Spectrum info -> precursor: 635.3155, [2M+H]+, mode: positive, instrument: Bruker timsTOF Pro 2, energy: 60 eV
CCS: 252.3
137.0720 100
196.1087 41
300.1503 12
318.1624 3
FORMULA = C17H20FN3O2
PRECURSOR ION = C34H41F2N6O4+
FRAGMENTS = 300.1503 C17H19FN3O+
SMILES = CC(C)n1cnc(C(=O)N2CC(O)CC2c2cccc(F)c2)c1
NAME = 5-(3-fluorophenyl)-1-[1-(propan-2-yl)-1H-imidazole-4-carbonyl]pyrrolidin-3-ol
